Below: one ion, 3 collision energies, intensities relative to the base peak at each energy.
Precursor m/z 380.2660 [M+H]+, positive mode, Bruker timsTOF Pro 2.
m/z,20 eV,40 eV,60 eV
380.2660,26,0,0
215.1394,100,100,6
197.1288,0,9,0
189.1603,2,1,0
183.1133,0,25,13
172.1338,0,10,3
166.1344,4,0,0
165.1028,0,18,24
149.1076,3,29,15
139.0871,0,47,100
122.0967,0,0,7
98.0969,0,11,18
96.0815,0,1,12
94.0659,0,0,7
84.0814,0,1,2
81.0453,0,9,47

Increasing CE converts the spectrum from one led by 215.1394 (C10H19N2O3+) to one led by 139.0871 (C7H11N2O+).
Question: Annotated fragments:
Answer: 215.1394 C10H19N2O3+, 183.1133 C9H15N2O2+, 172.1338 C9H18NO2+, 165.1028 C9H13N2O+, 149.1076 C9H13N2+, 139.0871 C7H11N2O+, 98.0969 C6H12N+, 96.0815 C6H10N+
Question: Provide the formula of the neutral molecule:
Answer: C19H33N5O3
Question: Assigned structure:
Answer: COCC(O)CN1CCC(NC(=O)NCc2ccn(C3CCCC3)n2)CC1
